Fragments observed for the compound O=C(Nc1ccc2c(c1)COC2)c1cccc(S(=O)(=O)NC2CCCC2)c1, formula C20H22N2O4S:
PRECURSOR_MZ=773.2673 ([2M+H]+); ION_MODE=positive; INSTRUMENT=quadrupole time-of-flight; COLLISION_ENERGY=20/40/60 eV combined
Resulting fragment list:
238.0868;27 C15H12NO2+
252.0670;23
289.0639;63 C14H13N2O3S+
302.0488;59 C15H12NO4S+
387.1376;1000 C20H23N2O4S+
Collision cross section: 277.2
